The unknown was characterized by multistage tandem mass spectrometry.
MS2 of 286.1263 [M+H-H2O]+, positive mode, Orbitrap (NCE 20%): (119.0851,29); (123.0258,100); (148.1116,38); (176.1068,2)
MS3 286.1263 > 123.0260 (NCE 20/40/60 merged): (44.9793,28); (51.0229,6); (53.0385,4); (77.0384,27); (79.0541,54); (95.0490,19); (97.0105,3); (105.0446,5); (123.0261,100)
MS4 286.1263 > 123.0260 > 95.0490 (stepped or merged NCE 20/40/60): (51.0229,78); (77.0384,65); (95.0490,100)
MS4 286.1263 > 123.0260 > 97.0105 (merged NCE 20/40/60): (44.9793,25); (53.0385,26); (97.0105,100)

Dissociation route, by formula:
C17H20NOS+ -(C10H13NO)-> C7H7S+ -(C2H2)-> C5H5S+
So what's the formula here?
C17H21NO2S
Write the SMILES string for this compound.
C(=O)(NCCC(O)c1cccs1)C(CC)c1ccccc1
